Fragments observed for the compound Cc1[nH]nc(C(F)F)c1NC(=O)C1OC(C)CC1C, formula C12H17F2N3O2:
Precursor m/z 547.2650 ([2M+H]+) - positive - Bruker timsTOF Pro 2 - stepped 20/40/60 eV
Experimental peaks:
99.0818:347 109.0660:35 136.0517:98 148.0683:33 150.0663:44 190.1000:36 236.1211:57 254.1305:999
CCS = 219.9
